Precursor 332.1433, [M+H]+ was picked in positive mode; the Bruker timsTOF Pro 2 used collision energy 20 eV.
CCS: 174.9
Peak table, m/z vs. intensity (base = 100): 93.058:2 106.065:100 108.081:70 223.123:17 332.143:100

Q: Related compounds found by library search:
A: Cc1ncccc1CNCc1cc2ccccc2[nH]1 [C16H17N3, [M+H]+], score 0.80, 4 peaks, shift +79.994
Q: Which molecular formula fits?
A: C17H21N3O2S
Q: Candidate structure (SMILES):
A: CCNS(=O)(=O)c1ccc2c(c1)N(Cc1cccnc1C)CC2
